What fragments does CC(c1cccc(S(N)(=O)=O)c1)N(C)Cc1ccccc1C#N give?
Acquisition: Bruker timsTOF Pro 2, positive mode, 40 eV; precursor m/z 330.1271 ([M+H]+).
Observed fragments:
high (above 30% of base peak): m/z 116.050; 103.055; 184.043; 104.062; 147.092
mid (5-30%): m/z 105.070; 120.081; 167.016
